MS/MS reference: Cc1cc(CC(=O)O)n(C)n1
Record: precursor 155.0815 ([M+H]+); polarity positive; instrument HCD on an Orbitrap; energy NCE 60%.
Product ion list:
m/z       Rel. Int. annotation
=============================
109.0756  999       C6H9N2+
68.0491   118
42.0337   98
82.0647   68
81.0447   34        C4H5N2+
56.0493   31
83.0603   27        C4H7N2+
